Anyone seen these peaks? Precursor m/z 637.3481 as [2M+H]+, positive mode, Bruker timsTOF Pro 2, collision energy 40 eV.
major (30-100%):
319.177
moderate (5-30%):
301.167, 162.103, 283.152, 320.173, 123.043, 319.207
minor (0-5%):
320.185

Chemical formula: C16H22N4O3. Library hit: N-{[(1R,2R,4S)-2-hydroxy-4-(4-methyl-4H-1,2,4-triazol-3-yl)cyclopentyl]methyl}-3,5-dimethylfuran-2-carboxamide. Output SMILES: c1(C)cc(C)oc1C(=O)NCC1CC(c2nncn2C)CC1O.
